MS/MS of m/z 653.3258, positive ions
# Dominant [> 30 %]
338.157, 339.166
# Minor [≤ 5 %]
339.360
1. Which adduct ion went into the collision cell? [2M+Na]+
2. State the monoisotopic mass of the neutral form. 315.1695
3. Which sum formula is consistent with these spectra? C16H21N5O2
4. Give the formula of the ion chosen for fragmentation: C32H42N10NaO4+
5. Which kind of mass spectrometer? Bruker timsTOF Pro 2
6. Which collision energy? 20 eV
7. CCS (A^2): 236.2
